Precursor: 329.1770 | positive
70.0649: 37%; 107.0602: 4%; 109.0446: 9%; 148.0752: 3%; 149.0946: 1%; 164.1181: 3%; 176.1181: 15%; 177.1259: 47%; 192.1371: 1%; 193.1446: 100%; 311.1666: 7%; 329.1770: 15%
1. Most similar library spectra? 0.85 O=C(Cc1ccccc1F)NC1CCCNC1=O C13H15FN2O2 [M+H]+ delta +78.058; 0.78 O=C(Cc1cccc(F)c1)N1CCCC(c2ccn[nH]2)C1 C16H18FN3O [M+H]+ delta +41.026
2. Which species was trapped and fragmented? [M+H]+
3. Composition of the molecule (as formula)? C18H21FN4O
4. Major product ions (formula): 311.1666 C18H20FN4+, 193.1446 C10H17N4+, 177.1259 C10H15N3+, 176.1181 C10H14N3+, 109.0446 C7H6F+, 107.0602 C6H7N2+, 70.0649 C4H8N+
5. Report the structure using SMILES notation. Cc1cc(N2CCCC2)nc(CNC(=O)Cc2ccc(F)cc2)n1
6. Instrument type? Orbitrap ID-X
7. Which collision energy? 45% (normalized)
